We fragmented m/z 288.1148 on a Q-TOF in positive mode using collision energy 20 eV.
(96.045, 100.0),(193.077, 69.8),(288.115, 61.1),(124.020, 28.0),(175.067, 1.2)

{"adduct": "[M+H]+", "neutral_mass": "287.1070", "candidate_formulas": "C17H18ClNO (-0.6 ppm), C15H14FN3O2 (+1.8 ppm), C10H15ClFN7 (+4.8 ppm), C15H17N3OS (-6.0 ppm), C9H19ClFN3O4 (+9.4 ppm); 30 CHNOPSFCl formulas within 10 ppm", "formula": "C15H14FN3O2", "fragments": "193.077 C10H10FN2O+, 124.020 C6H3FNO+, 96.045 C5H6NO+", "groups": "amide; pyridine; pyrrolidine; aryl fluoride", "smiles": "O=C(c1ccc(F)cn1)N1CCC(Oc2cccnc2)C1", "name": "5-fluoro-2-[3-(pyridin-3-yloxy)pyrrolidine-1-carbonyl]pyridine"}
